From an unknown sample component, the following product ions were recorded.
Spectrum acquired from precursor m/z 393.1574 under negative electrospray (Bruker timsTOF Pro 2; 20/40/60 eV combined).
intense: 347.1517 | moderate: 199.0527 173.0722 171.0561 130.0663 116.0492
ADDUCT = [M+HCOO]-
FRAGMENTS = 347.1517 C20H19N4O2-, 199.0527 C11H7N2O2-, 173.0722 C10H9N2O-, 171.0561 C10H7N2O-, 130.0663 C9H8N-, 116.0492 C8H6N-
FORMULA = C20H20N4O2
RDBE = 13
GROUPS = amide, benzene ring, pyridine, indole, pyrrolidine
SMILES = NC(=O)c1cn(CC(=O)N2CCCC2c2cccnc2)c2ccccc12
NAME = 1-{2-oxo-2-[2-(pyridin-3-yl)pyrrolidin-1-yl]ethyl}-1H-indole-3-carboxamide
